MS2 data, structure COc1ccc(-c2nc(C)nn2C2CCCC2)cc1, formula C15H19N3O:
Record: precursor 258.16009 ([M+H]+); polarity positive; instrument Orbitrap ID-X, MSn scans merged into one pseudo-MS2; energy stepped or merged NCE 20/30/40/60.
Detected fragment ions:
106.05242 ... 3; 122.05979 ... 3; 134.05983 ... 6; 147.07890 ... 30; 149.07074 ... 5; 175.07395 ... 25; 190.09744 ... 100; 258.16017 ... 30
